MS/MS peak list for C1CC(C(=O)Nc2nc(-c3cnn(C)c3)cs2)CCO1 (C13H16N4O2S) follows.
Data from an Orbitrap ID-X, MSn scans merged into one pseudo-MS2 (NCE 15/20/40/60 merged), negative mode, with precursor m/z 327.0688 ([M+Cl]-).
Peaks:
# intense [30-100%]
153.067, 291.092 [C13H15N4O2S-]
# moderate [5-30%]
44.998, 178.032 [C7H6N4S-], 179.040 [C7H7N4S-], 185.008, 242.986
# faint [0-5%]
41.014
